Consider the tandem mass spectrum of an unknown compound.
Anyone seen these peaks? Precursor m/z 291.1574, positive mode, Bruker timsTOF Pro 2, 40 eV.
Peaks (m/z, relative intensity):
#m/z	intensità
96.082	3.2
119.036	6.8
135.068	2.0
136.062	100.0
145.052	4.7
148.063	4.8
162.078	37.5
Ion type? [M+H]+
How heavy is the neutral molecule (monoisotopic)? 290.1491
Ion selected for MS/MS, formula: C13H19N6O2+
Exercise: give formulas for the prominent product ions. 162.078 C7H8N5+, 136.062 C5H6N5+, 119.036 C5H3N4+
Single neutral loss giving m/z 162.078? C6H11NO2
Marker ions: 136.062 = protonated adenine
Empirical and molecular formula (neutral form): C13H18N6O2
Moieties: amide; methoxy; aniline nitrogen; imidazole; pyrimidine
Exam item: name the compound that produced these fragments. 2-(6-amino-9H-purin-9-yl)-N-[1-(methoxymethyl)cyclopropyl]propanamide
SMILES: COCC1(NC(=O)C(C)n2cnc3c(N)ncnc32)CC1
